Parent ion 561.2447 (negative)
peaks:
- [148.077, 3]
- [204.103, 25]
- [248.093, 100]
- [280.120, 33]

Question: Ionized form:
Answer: [2M-H]-
Question: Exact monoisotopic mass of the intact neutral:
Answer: 281.1263
Question: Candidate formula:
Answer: C14H19NO5
Question: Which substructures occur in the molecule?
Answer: carboxylic acid, amide, methoxy, furan
Question: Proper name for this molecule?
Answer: 2-{[1-(5-ethylfuran-2-yl)-2-methoxyethyl]carbamoyl}cyclopropane-1-carboxylic acid
Question: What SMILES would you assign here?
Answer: CCc1ccc(C(COC)NC(=O)C2CC2C(=O)O)o1
Question: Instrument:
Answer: Bruker timsTOF Pro 2
Question: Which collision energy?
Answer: 40 eV
Question: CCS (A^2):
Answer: 235.3
